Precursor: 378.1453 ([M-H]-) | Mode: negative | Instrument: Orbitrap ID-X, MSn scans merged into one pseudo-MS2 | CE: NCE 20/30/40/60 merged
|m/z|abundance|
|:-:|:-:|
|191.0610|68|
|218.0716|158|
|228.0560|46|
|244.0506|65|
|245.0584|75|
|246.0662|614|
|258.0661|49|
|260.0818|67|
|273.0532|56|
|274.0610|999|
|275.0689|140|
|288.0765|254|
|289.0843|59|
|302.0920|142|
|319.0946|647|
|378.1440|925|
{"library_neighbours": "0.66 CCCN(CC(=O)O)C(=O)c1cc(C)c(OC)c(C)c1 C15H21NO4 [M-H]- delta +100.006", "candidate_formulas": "C15H22N7O3P (+1.1 ppm), C13H22F5N3O4 (-1.2 ppm), C21H21N3O4 (-1.7 ppm); 44 CHNOPSFCl formulas within 5 ppm", "formula": "C21H21N3O4", "class": "Diazanaphthalenes / Benzodiazines", "groups": "alcohol, methoxy, aniline nitrogen, benzene ring, pyrimidine, alkyne", "smiles": "C#Cc1cccc(Nc2ncnc3cc(OCCOC)c(OCCO)cc23)c1"}
